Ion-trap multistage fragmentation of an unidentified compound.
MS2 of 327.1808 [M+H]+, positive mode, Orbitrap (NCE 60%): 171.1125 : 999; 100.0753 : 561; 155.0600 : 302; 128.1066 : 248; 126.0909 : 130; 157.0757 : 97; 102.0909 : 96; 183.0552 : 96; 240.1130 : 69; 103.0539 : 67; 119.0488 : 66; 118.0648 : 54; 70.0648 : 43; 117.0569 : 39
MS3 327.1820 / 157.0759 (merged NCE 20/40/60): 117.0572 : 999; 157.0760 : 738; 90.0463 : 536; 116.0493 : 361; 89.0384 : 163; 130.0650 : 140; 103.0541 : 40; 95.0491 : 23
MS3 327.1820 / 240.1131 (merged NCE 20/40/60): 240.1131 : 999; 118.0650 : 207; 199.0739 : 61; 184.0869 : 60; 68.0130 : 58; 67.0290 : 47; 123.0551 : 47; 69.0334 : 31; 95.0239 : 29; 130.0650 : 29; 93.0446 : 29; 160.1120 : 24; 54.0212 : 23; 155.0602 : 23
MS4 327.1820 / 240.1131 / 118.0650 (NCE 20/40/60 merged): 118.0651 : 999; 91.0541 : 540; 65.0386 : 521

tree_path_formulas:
C18H23N4O2+, minus C8H14N2O2 gives C10H9N2+
C18H23N4O2+, minus C4H9NO gives C14H14N3O+
FORMULA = C18H22N4O2
SMILES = Cc1ccc(-c2nc(C#N)c(NCCCN3CCOCC3)o2)cc1
